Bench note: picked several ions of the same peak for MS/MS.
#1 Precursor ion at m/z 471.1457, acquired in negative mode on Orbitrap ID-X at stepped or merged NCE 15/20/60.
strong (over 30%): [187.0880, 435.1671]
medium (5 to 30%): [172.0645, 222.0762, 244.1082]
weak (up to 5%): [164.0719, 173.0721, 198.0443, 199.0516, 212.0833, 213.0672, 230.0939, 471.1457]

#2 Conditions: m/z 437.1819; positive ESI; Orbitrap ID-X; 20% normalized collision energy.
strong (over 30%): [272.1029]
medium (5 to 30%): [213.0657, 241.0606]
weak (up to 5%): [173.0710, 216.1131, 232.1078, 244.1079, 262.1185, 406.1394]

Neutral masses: 436.1763 from 471.1457 as [M+Cl]-; 436.1746 from 437.1819 as [M+H]+.
FORMULA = C23H24N4O5
FRAGMENTS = from the [M+Cl]- precursor, 435.1671 C23H23N4O5-, 244.1082 C13H14N3O2-, 230.0939 C12H12N3O2-, 212.0833 C12H10N3O-, 187.0880 C11H11N2O-
SMILES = CCOC(=O)c1cccc(NC(=O)Cn2c(=O)c(CCC(=O)NC)nc3ccccc32)c1
NAME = ETHYL 3-(2-{3-[2-(METHYLCARBAMOYL)ETHYL]-2-OXO-1,2-DIHYDROQUINOXALIN-1-YL}ACETAMIDO)BENZOATE
